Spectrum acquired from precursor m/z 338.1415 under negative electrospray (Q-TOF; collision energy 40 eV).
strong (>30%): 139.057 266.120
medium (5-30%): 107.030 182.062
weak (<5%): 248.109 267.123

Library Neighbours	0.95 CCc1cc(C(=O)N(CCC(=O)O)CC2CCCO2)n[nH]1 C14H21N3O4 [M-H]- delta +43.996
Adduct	[M-H]-
Neutral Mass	339.1482
Formula	C17H22FNO5
Smiles	COCc1cc(C(=O)N(CCC(=O)O)CC2CCCO2)ccc1F
Name	3-{1-[4-fluoro-3-(methoxymethyl)phenyl]-N-[(oxolan-2-yl)methyl]formamido}propanoic acid
